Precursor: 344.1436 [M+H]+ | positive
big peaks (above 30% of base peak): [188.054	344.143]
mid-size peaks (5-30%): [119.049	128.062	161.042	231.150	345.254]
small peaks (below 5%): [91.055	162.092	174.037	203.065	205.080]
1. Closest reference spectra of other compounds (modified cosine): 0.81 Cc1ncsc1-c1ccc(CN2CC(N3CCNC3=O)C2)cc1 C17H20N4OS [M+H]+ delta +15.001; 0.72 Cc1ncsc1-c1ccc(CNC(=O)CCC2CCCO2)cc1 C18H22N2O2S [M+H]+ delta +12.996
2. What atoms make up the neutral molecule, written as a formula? C18H21N3O2S
3. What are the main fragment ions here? 188.054 C11H10NS+, 162.092 C10H12NO+, 119.049 C8H7O+, 91.055 C7H7+
4. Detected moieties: amide, lactam, benzene ring, thiazole
5. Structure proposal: Cc1ncsc1-c1ccc(CNC(=O)C2(C)CCC(=O)NC2)cc1
6. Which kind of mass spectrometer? Bruker timsTOF Pro 2
7. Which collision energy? 20/40/60 eV combined
8. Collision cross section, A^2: 178.2
